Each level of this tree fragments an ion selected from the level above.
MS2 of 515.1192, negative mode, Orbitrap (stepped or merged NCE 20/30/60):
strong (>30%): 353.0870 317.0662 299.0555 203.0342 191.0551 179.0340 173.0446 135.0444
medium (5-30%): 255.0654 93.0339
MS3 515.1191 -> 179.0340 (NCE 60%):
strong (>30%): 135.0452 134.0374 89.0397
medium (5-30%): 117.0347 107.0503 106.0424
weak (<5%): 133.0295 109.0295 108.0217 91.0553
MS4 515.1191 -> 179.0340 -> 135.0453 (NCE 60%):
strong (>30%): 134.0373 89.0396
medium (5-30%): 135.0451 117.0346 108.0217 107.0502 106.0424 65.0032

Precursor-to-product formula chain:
C25H23O12- -(C16H16O8)-> C9H7O4- -(CO2)-> C8H7O2-
Identify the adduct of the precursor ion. [M-H]-
Proposed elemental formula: C25H24O12
Compound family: Organooxygen compounds
Classification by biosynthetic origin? Shikimates and Phenylpropanoids > Phenylpropanoids (C6-C3)
Any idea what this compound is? 1,4-Dicaffeoylquinic acid
Which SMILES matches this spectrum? O=C(C=Cc1ccc(O)c(O)c1)OC1C(O)CC(OC(=O)C=Cc2ccc(O)c(O)c2)(C(=O)O)CC1O
